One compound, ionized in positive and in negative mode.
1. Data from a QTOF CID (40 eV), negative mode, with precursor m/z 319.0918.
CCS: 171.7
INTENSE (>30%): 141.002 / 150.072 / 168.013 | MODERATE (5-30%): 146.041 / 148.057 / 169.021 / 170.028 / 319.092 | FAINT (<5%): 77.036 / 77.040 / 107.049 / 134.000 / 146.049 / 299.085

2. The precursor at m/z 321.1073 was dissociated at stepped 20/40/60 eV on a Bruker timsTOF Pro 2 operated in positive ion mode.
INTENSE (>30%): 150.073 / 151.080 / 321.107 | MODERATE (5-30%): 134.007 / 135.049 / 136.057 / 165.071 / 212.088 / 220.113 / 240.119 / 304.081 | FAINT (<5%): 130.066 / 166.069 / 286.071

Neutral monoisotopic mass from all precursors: 320.0991 from 319.0918 as [M-H]-, 320.1000 from 321.1073 as [M+H]+.
Write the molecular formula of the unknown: C16H17FN2O2S
What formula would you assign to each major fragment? from the [M+H]+ precursor, 304.081 C16H15FNO2S+; 240.119 C16H15FN+; 212.088 C14H11FN+; 150.073 C9H9FN+; 136.057 C8H7FN+
Assigned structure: NS(=O)(=O)c1ccccc1CN1CCCc2cccc(F)c21
Which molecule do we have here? 2-[(8-fluoro-1,2,3,4-tetrahydroquinolin-1-yl)methyl]benzene-1-sulfonamide
